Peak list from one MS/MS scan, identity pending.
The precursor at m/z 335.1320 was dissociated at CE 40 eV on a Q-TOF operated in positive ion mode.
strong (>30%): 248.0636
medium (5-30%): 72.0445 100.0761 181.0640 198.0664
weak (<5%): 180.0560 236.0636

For [M+H]+ the neutral molecule weighs 335.1320 - 1.0073 = 334.1247.
Note: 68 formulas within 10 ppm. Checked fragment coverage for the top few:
C17H20FN2O2P +0.2 ppm, 100%
C9H16F2N10S -0.3 ppm, 100%
C11H14N10O3 -0.9 ppm, 100%
C16H16F2N4O2 +1.8 ppm, 100%
C19H15FN4O +5.2 ppm, 100%
In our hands C16H16F2N4O2 and C11H14N10O3 covered the product ions equally; we went with C16H16F2N4O2 (+1.8 ppm, RDBE 10).
Observed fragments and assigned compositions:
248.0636 C12H8F2N3O+, loss of C4H9NO
236.0636 C11H8F2N3O+, loss of C5H9NO
198.0664 C11H8N3O+, loss of C5H9F2NO
100.0761 C5H10NO+, loss of C11H7F2N3O
72.0445 C3H6NO+, loss of C13H11F2N3O
Cleavage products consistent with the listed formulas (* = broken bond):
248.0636 *CNc1c(C#N)cnc2ccc(OC(F)F)cc12
236.0636 *Nc1c(C#N)cnc2ccc(OC(F)F)cc12
198.0664 *CNc1c(C#N)cnc2ccc(O*)cc12
100.0761 *CCC(=O)N(C)C
Conclusion: 3-{[3-cyano-6-(difluoromethoxy)quinolin-4-yl]amino}-N,N-dimethylpropanamide, C16H16F2N4O2, CN(C)C(=O)CCNc1c(C#N)cnc2ccc(OC(F)F)cc12.
